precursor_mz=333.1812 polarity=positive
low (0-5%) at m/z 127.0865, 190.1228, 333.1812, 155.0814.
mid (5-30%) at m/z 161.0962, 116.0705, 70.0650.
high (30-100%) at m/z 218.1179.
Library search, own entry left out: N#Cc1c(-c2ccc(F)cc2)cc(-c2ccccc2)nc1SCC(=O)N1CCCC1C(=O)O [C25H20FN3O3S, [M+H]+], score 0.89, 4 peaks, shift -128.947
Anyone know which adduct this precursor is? [M+H]+
Neutral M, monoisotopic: 332.1736
Which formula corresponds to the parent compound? C18H24N2O4
Major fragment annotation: 218.1179 C13H16NO2+, 161.0962 C11H13O+, 116.0705 C5H10NO2+, 70.0650 C4H8N+
Best-matching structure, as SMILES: CC(C)(C)c1ccc(C(=O)NCC(=O)NC(C(=O)O)C2CC2)cc1
Which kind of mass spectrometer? Orbitrap ID-X
Which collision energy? NCE 15%
